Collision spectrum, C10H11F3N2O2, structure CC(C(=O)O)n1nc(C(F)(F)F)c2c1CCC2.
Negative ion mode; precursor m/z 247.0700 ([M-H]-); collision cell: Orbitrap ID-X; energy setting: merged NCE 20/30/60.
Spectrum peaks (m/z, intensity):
183.0733 <100>; 68.9955 <93>; 247.0692 <46>; 163.0673 <42>; 133.0768 <23>; 143.0612 <21>; 175.0485 <10>; 203.0794 <4>; 106.0662 <3>; 104.0507 <2>; 128.0382 <2>; 161.0719 <2>
